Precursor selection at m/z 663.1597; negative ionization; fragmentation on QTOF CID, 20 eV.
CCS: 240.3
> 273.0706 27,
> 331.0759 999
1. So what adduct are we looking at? [2M-H]-
2. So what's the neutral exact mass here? 332.0831
3. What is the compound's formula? C16H16N2O4S
4. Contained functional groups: carboxylic acid; amide; benzene ring; thiazole
5. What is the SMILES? Cc1cc(OCC(=O)O)ccc1NC(=O)c1csc(C2CC2)n1
